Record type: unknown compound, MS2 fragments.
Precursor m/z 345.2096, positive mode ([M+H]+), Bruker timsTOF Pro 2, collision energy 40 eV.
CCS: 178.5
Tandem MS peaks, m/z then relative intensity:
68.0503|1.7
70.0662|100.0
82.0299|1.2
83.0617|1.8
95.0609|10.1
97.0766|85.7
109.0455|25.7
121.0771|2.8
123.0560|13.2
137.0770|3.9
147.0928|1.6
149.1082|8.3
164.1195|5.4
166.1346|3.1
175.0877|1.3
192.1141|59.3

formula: C19H25FN4O
smiles: CC(Cc1ccccc1F)NC(=O)N1CCCC1Cc1ccnn1C
name: (2S)-N-[1-(2-fluorophenyl)propan-2-yl]-2-[(1-methyl-1H-pyrazol-5-yl)methyl]pyrrolidine-1-carboxamide
